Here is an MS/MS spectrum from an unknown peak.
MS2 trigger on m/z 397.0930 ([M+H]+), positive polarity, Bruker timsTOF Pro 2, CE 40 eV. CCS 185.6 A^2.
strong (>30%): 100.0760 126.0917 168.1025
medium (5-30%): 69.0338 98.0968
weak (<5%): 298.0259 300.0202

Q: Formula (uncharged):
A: C18H22BrFN2O2
Q: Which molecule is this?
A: 1-[4-(5-bromo-8-fluoro-1,2,3,4-tetrahydroisoquinolin-2-yl)-4-oxobutan-2-yl]piperidin-2-one
Q: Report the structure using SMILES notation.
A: C(C(=O)N1CCc2c(Br)ccc(F)c2C1)C(C)N1CCCCC1=O
